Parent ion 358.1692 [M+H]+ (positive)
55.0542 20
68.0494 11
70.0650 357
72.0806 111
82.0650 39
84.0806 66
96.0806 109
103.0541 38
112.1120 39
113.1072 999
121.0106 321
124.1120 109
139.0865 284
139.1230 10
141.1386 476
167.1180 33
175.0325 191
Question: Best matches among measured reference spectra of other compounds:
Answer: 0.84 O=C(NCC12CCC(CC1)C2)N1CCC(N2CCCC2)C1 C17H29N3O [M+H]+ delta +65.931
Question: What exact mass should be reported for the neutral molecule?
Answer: 357.1623
Question: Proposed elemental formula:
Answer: C18H23N5OS
Question: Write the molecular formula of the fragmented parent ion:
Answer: C18H24N5OS+
Question: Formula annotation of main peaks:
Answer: 175.0325 C9H7N2S+, 141.1386 C8H17N2+, 139.0865 C7H11N2O+, 113.1072 C6H13N2+, 70.0650 C4H8N+
Question: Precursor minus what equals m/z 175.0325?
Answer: C9H17N3O
Question: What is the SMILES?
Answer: c1ccccc1-c1nnc(CNC(=O)N2CCC(N3CCCC3)C2)s1
Question: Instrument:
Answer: Orbitrap ID-X
Question: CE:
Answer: NCE 60%
